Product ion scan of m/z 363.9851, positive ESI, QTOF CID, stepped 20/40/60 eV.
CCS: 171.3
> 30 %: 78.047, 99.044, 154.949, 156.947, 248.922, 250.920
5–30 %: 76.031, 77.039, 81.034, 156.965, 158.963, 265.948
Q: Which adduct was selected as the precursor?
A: [M+H]+
Q: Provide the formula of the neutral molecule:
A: C12H14BrNO5S
Q: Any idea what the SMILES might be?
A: COc1ccc(Br)cc1S(=O)(=O)NC1CC(C(=O)O)C1
